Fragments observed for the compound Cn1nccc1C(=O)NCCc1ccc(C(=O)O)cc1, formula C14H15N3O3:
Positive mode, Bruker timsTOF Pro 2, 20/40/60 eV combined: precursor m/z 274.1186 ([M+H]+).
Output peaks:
[77.0397  10 <C6H5+>; 83.0615  10 <C4H7N2+>; 103.0549  20 <C8H7+>; 105.0706  9 <C8H9+>; 109.0401  22 <C5H5N2O+>; 131.0499  100 <C9H7O+>; 256.1087  35 <C14H14N3O2+>; 274.1190  27 <C14H16N3O3+>]
